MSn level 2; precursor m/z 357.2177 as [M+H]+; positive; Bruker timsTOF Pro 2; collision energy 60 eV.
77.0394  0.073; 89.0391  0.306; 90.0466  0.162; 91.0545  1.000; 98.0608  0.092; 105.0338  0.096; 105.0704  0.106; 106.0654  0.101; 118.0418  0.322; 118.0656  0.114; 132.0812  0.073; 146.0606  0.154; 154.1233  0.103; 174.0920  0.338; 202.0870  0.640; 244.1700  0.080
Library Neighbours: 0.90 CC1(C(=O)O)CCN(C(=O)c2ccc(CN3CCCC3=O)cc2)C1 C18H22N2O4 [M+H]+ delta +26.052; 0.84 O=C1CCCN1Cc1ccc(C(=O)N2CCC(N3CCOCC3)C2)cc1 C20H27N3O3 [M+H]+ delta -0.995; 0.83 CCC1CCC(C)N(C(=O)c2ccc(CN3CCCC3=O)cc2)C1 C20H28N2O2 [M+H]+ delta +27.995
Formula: C21H28N2O3
Fragments: 202.0870 C12H12NO2+, 174.0920 C11H12NO+, 91.0545 C7H7+
Smiles: CC1N(C(=O)c2ccc(CN3CCCC3=O)cc2)CCC12CCOCC2
